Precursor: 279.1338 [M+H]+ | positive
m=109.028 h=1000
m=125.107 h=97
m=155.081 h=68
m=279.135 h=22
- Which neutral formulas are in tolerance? C14H18N2O4 (-0.5 ppm), C14H24ClFS (-2.2 ppm), C9H19ClN6O2 (+2.6 ppm), C8H19N6O3P (+3.2 ppm), C11H19FN2O5 (-4.6 ppm); 9 CHNOPSFCl formulas within 5 ppm
- Which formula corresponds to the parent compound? C14H18N2O4
- Can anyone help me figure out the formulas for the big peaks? 155.081 C7H11N2O2+, 125.107 C7H13N2+, 109.028 C6H5O2+
- What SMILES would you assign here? CCCN(C(=O)c1occc1C)C1CC(=O)N(C)C1=O
- Which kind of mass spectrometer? Orbitrap ID-X
- Which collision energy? NCE 20%
